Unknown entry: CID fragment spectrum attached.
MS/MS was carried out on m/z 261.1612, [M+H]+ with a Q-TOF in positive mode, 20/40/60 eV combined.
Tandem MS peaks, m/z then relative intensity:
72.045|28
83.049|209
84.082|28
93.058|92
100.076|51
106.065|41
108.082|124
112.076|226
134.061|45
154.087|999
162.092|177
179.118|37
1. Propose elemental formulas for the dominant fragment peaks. 154.087 C8H12NO2+, 112.076 C6H10NO+, 83.049 C5H7O+
2. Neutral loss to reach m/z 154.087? C7H9N
3. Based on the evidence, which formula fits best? C15H20N2O2
4. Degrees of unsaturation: 7
5. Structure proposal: CN(C(=O)CCNC(=O)C1CCC1)c1ccccc1
